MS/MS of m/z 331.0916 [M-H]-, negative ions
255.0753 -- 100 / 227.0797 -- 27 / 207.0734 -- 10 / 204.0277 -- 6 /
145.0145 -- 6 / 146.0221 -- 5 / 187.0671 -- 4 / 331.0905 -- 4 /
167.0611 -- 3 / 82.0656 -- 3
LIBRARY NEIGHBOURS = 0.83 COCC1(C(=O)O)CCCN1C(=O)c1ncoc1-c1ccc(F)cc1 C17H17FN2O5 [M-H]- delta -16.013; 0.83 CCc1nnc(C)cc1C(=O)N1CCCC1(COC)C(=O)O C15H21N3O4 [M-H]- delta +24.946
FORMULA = C14H15F3N2O4
FRAGMENTS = 255.0753 C12H10F3N2O-; 227.0797 C11H10F3N2-; 146.0221 C6H3F3N-; 145.0145 C6H2F3N-
GROUPS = carboxylic acid; amide; methoxy; pyridine; pyrrolidine; trifluoromethyl
SMILES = COCC1(C(=O)O)CCCN1C(=O)c1ccc(C(F)(F)F)cn1
INSTRUMENT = Bruker timsTOF Pro 2
COLLISION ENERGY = stepped 20/40/60 eV
CCS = 168.7
